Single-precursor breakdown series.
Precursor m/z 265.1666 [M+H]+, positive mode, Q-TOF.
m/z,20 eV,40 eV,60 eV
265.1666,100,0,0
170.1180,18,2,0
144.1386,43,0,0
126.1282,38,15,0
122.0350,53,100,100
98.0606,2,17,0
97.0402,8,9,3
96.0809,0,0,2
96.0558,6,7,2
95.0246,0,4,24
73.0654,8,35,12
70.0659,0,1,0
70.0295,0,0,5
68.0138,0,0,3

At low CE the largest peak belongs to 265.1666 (C13H21N4O2+); by high CE, 122.0350 (C5H4N3O+) is largest.
Assigned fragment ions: 170.1180 C9H16NO2+, 144.1386 C8H18NO+, 126.1282 C8H16N+, 122.0350 C5H4N3O+, 98.0606 C5H8NO+, 73.0654 C4H9O+
Top-ranked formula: C13H20N4O2
Q: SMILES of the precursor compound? CC1(C)CN(C(=O)Nc2ccncn2)CC(C)(C)O1
